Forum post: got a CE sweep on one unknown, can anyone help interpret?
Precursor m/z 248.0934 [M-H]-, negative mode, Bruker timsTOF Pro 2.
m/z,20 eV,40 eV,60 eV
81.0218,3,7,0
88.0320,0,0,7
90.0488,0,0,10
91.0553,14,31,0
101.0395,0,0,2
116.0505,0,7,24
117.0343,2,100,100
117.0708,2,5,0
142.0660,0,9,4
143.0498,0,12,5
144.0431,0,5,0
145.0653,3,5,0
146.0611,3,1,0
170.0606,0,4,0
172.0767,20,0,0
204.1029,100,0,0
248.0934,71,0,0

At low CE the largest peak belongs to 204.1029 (C12H14NO2-); by high CE, 117.0343 (C8H5O-) is largest.
FRAGMENTS: 204.1029 C12H14NO2-; 172.0767 C11H10NO-; 143.0498 C10H7O-; 117.0343 C8H5O-; 116.0505 C8H6N-; 91.0553 C7H7-
FORMULA: C13H15NO4
SMILES: COC1CN(C(=O)Cc2cccc(C(=O)O)c2)C1
